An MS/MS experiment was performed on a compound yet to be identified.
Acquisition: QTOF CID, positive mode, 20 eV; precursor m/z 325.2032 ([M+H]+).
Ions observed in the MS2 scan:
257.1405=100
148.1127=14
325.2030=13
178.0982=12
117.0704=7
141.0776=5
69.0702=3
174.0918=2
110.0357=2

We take [M+H]+, so the intact neutral weighs 325.2032 - 1.0073 = 324.1959 Da.
Filtering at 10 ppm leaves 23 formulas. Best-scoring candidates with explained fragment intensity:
C11H26ClFN8 +1.9 ppm, 81%
C19H24N4O +2.8 ppm, 100%
C15H29FO6 +3.4 ppm, 70%
C9H22F2N10O +4.0 ppm, 85%
C19H32S2 +4.3 ppm, 75%
Most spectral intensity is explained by C19H24N4O; it sits at +2.8 ppm with RDBE 10.
Peak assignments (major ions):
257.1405 C14H17N4O+, loss of C5H8
178.0982 C9H12N3O+, loss of C10H13N
148.1127 C10H14N+, loss of C9H11N3O
141.0776 C5H9N4O+, loss of C14H16
117.0704 C9H9+, loss of C10H16N4O
Pretty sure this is CC(C1CC1)n1cc(NC(=O)N(C)C2Cc3ccccc3C2)cn1 - formula checks out as C19H24N4O.
Stereo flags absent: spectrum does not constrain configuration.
